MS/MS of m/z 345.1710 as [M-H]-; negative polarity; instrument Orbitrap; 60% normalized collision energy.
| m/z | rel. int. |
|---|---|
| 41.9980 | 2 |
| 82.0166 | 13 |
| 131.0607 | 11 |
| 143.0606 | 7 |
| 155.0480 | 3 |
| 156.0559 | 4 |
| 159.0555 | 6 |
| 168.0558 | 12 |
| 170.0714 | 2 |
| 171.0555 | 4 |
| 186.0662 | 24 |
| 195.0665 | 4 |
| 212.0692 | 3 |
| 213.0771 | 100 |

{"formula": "C21H22N4O", "precursor_ion": "C21H21N4O-", "smiles": "CC(CCc1ccccc1)N1CC(O)=C(c2nc3ccccc3[nH]2)C1=N"}
